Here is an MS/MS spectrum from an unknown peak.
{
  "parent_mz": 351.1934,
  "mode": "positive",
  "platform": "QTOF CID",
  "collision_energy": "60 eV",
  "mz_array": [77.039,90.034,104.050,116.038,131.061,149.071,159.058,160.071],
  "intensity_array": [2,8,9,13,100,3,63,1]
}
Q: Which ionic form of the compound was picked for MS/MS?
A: [M+H]+
Q: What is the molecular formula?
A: C19H22N6O
Q: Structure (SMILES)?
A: Cn1cnc2cc(C(=O)N3CCCC(c4n[nH]c(C5CC5)n4)C3)ccc21
